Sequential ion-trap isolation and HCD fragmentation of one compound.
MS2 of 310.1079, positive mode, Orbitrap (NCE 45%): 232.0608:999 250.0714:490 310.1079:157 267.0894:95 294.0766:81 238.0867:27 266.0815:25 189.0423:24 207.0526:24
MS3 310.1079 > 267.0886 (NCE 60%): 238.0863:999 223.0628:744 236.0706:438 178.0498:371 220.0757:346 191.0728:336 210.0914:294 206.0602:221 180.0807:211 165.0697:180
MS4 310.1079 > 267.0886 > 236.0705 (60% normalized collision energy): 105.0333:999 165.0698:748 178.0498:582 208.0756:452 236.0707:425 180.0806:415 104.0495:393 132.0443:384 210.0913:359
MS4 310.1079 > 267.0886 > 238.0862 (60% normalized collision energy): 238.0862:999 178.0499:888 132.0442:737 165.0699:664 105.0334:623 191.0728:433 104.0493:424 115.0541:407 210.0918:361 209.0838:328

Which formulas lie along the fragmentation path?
C18H16NO4+ -(C2H3O)-> C16H13NO3+ -(CH3O)-> C15H10NO2+
C18H16NO4+ -(C2H3O)-> C16H13NO3+ -(CHO)-> C15H12NO2+
Question: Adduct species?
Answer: [M+H]+
Question: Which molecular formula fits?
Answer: C18H15NO4
Question: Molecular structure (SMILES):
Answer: COc1cc(OC)c2c(=O)c(C(=O)c3ccccc3)c[nH]c2c1
Question: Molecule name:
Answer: 3-benzoyl-5,7-dimethoxyquinolin-4-ol
